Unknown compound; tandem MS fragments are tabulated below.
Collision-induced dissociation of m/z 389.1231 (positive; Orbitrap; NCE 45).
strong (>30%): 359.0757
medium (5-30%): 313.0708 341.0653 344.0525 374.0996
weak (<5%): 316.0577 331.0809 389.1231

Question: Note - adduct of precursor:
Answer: [M+H]+
Question: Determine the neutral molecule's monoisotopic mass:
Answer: 388.1158
Question: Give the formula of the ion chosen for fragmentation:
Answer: C20H21O8+
Question: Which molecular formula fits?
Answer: C20H20O8
Question: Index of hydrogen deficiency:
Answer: 11
Question: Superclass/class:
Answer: Flavonoids
Question: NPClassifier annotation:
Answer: Shikimates and Phenylpropanoids; Flavonoids; Flavones
Question: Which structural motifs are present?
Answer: phenol, methoxy, benzene ring
Question: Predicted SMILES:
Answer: COc1ccc(-c2cc(=O)c3c(OC)c(OC)c(OC)c(OC)c3o2)cc1O
Question: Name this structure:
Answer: 3'-Demethylnobiletin
Question: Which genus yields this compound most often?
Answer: Citrus
